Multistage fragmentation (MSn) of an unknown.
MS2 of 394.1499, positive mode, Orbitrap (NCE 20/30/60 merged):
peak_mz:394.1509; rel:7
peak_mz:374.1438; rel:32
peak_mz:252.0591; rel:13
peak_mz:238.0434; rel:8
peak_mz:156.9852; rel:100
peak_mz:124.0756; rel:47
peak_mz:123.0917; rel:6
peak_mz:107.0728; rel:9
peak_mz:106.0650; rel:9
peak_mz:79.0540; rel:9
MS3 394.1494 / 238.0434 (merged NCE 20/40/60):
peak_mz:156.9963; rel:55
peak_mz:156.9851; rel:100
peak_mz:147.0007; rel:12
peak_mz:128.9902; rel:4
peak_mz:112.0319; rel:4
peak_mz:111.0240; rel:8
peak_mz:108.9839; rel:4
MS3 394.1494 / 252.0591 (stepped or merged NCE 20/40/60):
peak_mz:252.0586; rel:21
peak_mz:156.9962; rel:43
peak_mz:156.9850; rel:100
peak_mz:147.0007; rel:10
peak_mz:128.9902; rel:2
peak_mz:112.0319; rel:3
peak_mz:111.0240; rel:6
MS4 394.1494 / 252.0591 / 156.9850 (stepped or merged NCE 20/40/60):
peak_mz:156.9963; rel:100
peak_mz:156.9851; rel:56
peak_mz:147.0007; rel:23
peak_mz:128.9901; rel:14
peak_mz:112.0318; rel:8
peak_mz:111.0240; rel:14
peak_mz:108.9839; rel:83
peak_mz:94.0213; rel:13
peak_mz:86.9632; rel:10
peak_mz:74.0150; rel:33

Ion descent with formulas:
C20H23ClF2N3O+, minus C8H13FN2 gives C12H10ClFNO+
C20H23ClF2N3O+, minus C7H11FN2 gives C13H12ClFNO+, minus C6H9N gives C7H3ClFO+
adduct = [M+H]+
formula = C20H22ClF2N3O
smiles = Cc1ccc(CNCC2(F)CCN(C(=O)c3ccc(F)c(Cl)c3)CC2)nc1
name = Befiradol
